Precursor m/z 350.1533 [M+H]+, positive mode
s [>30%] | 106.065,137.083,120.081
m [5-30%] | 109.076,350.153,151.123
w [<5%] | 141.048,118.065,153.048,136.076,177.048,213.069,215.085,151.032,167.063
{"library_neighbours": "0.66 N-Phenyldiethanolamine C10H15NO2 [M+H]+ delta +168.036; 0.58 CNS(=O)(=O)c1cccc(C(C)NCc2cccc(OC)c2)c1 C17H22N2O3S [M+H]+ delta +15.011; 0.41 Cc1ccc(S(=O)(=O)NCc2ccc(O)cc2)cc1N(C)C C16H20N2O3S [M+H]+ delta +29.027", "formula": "C17H23N3O3S", "fragments": "137.083 C8H11NO+; 120.081 C8H10N+; 106.065 C7H8N+", "smiles": "Cn1cc(S(=O)(=O)N(CCO)c2ccccc2)c(C2CCCC2)n1", "instrument": "Orbitrap ID-X", "collision_energy": "NCE 30"}
